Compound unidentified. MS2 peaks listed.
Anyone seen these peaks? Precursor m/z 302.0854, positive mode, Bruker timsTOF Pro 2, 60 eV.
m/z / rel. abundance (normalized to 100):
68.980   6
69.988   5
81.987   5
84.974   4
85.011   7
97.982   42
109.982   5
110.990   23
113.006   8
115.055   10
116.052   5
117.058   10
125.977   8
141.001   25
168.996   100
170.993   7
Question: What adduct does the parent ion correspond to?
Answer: [M+H]+
Question: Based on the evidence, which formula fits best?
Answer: C16H15NO3S
Question: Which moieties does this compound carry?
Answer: ester; amide; methoxy; benzene ring; thiophene
Question: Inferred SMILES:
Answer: COC(=O)c1ccc(C(=O)N2c3ccccc3CC2C)s1
Question: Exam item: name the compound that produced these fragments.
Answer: methyl 5-(2-methyl-2,3-dihydro-1H-indole-1-carbonyl)thiophene-2-carboxylate
